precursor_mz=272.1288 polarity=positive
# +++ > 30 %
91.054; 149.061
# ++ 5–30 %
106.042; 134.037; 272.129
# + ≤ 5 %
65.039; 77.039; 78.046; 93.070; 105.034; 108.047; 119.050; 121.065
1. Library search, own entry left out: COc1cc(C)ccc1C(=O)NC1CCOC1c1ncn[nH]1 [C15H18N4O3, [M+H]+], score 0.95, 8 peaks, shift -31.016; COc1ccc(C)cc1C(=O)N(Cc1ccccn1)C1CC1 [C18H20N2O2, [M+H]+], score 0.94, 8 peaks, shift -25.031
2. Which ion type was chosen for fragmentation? [M+H]+
3. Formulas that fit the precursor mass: C9H17N7OS (0.0 ppm), C7H19FN5O3P (+2.1 ppm), C16H17NO3 (+2.5 ppm), C7H22N5O2PS (-6.1 ppm), C11H23F2NS2 (-9.1 ppm); 21 CHNOPSFCl formulas within 10 ppm
4. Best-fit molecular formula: C16H17NO3
5. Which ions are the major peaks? 149.061 C9H9O2+, 134.037 C8H6O2+, 106.042 C7H6O+, 105.034 C7H5O+, 91.054 C7H7+, 77.039 C6H5+
6. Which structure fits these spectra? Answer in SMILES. COc1ccc(NC(=O)c2cccc(C)c2OC)cc1
7. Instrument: Bruker timsTOF Pro 2
8. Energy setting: 20/40/60 eV combined
9. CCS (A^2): 161.5
